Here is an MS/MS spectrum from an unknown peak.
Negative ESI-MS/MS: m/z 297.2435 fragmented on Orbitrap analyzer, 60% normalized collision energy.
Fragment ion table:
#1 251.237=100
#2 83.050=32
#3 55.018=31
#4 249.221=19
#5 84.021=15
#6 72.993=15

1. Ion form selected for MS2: [M-H]-
2. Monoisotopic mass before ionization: 298.2508
3. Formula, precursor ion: C18H33O3-
4. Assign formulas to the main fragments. 251.237 C17H31O-; 83.050 C5H7O-; 55.018 C3H3O-
5. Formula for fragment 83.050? C5H7O-
6. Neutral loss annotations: CH2O2 (formic acid (or H2O + CO)) to 251.237
7. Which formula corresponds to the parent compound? C18H34O3
8. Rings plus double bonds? 2
9. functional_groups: carboxylic acid; alcohol; long alkyl chain
10. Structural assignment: CCCCCCCCC=CCCCCCCC(O)C(=O)O
11. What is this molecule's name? 2-hydroxyoleic acid
